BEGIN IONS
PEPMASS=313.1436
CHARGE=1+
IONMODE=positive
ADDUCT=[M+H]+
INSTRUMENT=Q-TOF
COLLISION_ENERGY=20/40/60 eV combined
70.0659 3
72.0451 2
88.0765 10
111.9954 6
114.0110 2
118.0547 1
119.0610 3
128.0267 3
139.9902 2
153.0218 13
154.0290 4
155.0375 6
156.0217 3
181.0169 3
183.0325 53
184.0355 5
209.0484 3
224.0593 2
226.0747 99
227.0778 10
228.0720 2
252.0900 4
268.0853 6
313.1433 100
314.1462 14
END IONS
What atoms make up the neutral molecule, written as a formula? C14H21ClN4O2. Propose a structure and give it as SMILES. CN(C)C(=O)c1cnc(N2CCN(CCO)CC2)c(Cl)c1.
